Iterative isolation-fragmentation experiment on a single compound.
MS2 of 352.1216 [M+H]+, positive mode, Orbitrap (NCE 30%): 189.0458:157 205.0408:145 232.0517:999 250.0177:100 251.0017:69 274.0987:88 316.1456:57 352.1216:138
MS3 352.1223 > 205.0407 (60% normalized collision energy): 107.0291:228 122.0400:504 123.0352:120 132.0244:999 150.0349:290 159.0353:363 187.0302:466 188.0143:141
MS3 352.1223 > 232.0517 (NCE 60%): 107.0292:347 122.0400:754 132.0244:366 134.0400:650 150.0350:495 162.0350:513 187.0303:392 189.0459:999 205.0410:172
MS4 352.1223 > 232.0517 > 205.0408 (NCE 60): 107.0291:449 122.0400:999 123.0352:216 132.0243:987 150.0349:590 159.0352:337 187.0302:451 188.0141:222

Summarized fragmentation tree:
C17H20ClFN3O2+ -(C6H13Cl)-> C11H7FN3O2+ -(CHN)-> C10H6FN2O2+
Formula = C17H19ClFN3O2
Smiles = CC(C)N(C(=O)c1cc(F)ccc1Oc1cncnc1Cl)C(C)C
